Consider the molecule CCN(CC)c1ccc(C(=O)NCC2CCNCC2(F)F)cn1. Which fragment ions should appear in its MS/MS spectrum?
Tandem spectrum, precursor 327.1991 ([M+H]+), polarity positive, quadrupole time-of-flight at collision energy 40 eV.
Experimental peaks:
LARGE [30-100%]: [177.103 [C10H13N2O+]]
MEDIUM [5-30%]: [149.072 [C8H9N2O+]; 206.130 [C11H16N3O+]]
SMALL [0-5%]: [166.098 [C8H12N3O+]]
